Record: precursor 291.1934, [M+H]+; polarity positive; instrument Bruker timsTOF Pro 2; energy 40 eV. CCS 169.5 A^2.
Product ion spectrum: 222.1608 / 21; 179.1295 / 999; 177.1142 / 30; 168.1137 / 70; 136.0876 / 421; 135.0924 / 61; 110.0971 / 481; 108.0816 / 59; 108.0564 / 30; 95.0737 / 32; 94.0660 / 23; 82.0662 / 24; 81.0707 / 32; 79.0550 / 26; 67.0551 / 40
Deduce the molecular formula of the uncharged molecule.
C14H22N6O
What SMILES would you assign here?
c1ncn(CC2CCCN(Cc3noc(CCC)n3)C2)n1
